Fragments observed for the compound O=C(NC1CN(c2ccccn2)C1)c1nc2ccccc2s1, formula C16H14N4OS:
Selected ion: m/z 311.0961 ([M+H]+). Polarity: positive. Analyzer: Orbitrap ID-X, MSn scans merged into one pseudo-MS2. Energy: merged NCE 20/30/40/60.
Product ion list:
- S [over 30%]: 96.0442,107.0602,176.0818
- M [5 to 30%]: 51.0229,78.0337,311.0962
- W [up to 5%]: 80.0493,136.0214
